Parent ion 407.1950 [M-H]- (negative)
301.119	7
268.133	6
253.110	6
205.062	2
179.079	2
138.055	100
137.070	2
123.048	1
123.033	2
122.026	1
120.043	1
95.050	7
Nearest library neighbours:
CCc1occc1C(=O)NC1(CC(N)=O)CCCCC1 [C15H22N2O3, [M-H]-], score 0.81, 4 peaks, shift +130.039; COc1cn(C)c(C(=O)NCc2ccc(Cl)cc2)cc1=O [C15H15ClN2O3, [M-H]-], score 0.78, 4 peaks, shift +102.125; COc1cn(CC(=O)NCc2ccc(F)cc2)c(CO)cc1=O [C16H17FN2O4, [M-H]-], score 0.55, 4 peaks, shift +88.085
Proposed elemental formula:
C24H28N2O4
What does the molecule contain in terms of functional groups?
amide, benzene ring, furan
Annotated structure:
Cc1oc(C)cc1C(=O)NCC(NC(=O)c1cc(C)oc1C)C(C)c1ccccc1
Identify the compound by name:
N-{1-[(2,5-dimethylfuran-3-yl)formamido]-3-phenylbutan-2-yl}-2,5-dimethylfuran-3-carboxamide
Which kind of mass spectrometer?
Bruker timsTOF Pro 2
Energy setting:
40 eV
CCS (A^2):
211.0
